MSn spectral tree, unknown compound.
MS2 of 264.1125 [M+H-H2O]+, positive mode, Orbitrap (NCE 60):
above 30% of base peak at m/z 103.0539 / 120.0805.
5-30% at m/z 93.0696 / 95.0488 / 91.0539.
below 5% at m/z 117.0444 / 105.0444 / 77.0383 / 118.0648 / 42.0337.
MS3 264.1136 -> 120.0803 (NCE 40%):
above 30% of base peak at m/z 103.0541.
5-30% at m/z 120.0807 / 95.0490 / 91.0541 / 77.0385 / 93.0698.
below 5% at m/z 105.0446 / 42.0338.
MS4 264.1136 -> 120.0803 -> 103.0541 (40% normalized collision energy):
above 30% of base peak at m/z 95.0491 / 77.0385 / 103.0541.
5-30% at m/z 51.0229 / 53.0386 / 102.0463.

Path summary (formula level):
C16H14N3O+ -(C8H4N2O)-> C8H10N+ -(H3N)-> C8H7+
Q: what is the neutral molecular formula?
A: C16H15N3O2
Q: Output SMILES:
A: c1ccc(C(O)CNC(=O)Nc2ccc(C#N)cc2)cc1
